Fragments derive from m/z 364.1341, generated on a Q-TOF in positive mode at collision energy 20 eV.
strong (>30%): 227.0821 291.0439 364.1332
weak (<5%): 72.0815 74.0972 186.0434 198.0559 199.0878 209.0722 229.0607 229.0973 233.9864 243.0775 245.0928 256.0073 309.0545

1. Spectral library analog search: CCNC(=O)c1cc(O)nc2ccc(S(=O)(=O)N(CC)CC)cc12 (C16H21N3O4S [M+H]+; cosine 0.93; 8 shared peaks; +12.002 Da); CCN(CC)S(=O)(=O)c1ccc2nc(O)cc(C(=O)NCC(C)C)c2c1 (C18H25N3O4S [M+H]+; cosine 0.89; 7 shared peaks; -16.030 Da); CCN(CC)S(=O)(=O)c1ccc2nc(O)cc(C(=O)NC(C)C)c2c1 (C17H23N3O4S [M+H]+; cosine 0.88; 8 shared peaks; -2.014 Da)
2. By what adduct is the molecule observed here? [M+H]+
3. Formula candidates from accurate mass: C17H21N3O4S (+4.3 ppm), C12H19ClF5N5 (+5.3 ppm), C11H18FN7O6 (-9.5 ppm); 93 CHNOPSFCl formulas within 10 ppm
4. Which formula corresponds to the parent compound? C17H21N3O4S
5. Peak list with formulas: 291.0439 C13H11N2O4S+; 233.9864 C10H4NO4S+; 227.0821 C13H11N2O2+
6. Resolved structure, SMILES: C=CCNC(=O)c1cc(O)nc2ccc(S(=O)(=O)N(CC)CC)cc12
7. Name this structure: 6-(diethylsulfamoyl)-2-hydroxy-N-(prop-2-en-1-yl)quinoline-4-carboxamide
